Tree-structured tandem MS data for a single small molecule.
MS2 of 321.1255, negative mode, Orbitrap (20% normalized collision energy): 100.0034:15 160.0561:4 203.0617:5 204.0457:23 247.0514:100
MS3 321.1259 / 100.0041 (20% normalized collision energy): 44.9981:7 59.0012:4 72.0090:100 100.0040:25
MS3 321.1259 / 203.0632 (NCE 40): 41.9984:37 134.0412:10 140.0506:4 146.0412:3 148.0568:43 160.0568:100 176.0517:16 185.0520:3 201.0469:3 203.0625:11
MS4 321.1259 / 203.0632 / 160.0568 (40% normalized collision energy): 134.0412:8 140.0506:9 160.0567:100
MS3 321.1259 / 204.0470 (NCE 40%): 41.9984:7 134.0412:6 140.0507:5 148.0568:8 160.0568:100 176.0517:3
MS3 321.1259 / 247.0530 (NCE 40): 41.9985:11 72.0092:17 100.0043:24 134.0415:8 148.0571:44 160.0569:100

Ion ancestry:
C16H18FN2O4-, minus C13H16FNO gives C3H2NO3-
C16H18FN2O4-, minus C5H10O3 gives C11H8FN2O-, minus CHNO gives C10H7FN-
C16H18FN2O4-, minus C5H11NO2 gives C11H7FNO2-
C16H18FN2O4-, minus C4H10O gives C12H8FN2O3-
What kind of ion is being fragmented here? [M-H]-
Give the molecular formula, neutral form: C16H19FN2O4
Output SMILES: CC(C)(C)OC(=O)NC(Cc1c[nH]c2ccc(F)cc12)C(=O)O
